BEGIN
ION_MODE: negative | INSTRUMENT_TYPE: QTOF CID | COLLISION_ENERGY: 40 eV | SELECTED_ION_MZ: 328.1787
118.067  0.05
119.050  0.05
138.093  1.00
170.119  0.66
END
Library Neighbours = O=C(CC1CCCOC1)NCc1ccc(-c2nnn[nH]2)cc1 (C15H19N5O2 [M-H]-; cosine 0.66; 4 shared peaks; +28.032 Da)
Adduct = [M-H]-
Candidate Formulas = C17H23N5O2 (+2.4 ppm), C12H24ClN9 (+5.0 ppm), C11H28ClN5O4 (+9.1 ppm); 27 CHNOPSFCl formulas within 10 ppm
Formula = C17H23N5O2
Groups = amide; methoxy; benzene ring
Smiles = COC1CCC(CC(=O)NCc2ccc(-c3nnn[nH]3)cc2)CC1
